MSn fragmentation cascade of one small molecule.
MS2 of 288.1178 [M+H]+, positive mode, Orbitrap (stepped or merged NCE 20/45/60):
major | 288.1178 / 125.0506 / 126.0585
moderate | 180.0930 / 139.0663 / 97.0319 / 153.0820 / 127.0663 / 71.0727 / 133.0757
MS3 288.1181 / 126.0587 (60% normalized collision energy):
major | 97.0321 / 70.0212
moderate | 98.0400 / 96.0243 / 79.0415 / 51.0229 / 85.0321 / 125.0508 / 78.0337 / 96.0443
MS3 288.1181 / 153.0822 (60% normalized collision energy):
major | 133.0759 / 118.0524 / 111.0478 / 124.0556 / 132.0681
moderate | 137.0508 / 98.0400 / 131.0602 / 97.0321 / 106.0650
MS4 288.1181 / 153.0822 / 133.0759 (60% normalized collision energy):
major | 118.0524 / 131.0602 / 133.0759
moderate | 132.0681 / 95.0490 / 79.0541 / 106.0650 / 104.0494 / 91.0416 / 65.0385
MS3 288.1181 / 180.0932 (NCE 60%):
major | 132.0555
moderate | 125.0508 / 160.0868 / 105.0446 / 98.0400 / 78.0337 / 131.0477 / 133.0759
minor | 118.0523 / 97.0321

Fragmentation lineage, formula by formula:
C12H19FN3O2S+, minus C4H9NO2S gives C8H10FN2+, minus FH gives C8H9N2+
C12H19FN3O2S+, minus C3H8O2S gives C9H11FN3+
Predicted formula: C12H18FN3O2S. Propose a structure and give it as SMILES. O=S(=O)(CC)N1CCN(c2ccncc2F)C(C)C1.
